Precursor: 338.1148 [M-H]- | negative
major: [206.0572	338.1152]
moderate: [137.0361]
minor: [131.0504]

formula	C18H17N3O4
groups	amide; aniline nitrogen; nitro; benzene ring; furan
smiles	Cc1c(C(=O)NCCNc2ccc([N+](=O)[O-])cc2)oc2ccccc12
instrument	Bruker timsTOF Pro 2
collision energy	20 eV
ccs	186.9
